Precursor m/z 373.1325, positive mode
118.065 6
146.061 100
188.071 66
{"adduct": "[M+H]+", "candidate_formulas": "C20H21ClN2O3 (+3.1 ppm), C18H18ClFN6 (-3.6 ppm), C18H25FO3S2 (+6.2 ppm), C21H16N4O3 (+8.0 ppm); 112 CHNOPSFCl formulas within 10 ppm", "formula": "C20H21ClN2O3", "precursor_ion": "C20H22ClN2O3+", "fragments": "188.071 C11H10NO2+, 146.061 C9H8NO+, 118.065 C8H8N+", "rdbe": "11", "smiles": "COC(CNC(=O)c1ccc2c(c1)CCN2C(C)=O)c1ccc(Cl)cc1", "name": "1-acetyl-N-[2-(4-chlorophenyl)-2-methoxyethyl]-2,3-dihydro-1H-indole-5-carboxamide", "instrument": "Bruker timsTOF Pro 2", "collision_energy": "40 eV", "ccs": "256.6"}
